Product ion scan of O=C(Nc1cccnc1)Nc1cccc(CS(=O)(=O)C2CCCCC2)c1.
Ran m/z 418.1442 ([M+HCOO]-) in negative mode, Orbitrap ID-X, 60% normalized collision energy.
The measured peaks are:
{"peaks": [[147.048, 1.00], [93.045, 0.44], [63.962, 0.39], [132.045, 0.18], [194.999, 0.07], [252.106, 0.06], [79.957, 0.04], [64.970, 0.03], [105.058, 0.03]]}
